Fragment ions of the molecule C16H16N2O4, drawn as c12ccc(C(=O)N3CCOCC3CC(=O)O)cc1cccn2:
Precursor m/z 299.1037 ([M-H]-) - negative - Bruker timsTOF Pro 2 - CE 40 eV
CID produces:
ions = {128.0504: (100, "C9H6N-"), 197.0723: (24, "C12H9N2O-"), 170.0611: (11, "C11H8NO-"), 142.0670: 3}
